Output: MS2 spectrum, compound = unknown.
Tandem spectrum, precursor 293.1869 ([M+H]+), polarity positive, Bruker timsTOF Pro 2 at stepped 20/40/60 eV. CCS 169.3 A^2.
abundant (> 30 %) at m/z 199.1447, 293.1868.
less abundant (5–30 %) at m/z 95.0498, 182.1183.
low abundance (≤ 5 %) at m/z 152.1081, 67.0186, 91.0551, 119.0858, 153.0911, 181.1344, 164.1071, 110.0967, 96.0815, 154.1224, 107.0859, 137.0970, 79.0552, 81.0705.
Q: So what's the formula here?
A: C16H24N2O3
Q: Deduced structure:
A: NC(=O)C1CCOC1C1CCN(C(=O)C=C2CCC2)CC1
